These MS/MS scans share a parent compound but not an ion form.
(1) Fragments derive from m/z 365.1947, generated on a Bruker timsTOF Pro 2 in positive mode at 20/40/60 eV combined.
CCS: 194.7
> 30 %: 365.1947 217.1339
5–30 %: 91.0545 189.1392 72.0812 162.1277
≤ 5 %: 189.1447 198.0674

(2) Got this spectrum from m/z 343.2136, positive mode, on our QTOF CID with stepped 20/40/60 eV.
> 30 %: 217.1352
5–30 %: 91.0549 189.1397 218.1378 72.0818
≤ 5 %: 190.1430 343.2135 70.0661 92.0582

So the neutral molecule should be 342.2055 from 365.1947 as [M+Na]+; 342.2063 from 343.2136 as [M+H]+.
Question: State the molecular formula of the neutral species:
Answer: C19H26N4O2
Question: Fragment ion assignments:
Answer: from the [M+Na]+ precursor, 217.1339 C13H17N2O+; 189.1392 C12H17N2+; 91.0545 C7H7+; 72.0812 C4H10N+
Question: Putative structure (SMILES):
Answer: c1cccc(CN2CCC(N(C)Cc3noc(C(C)(C)C)n3)C2=O)c1
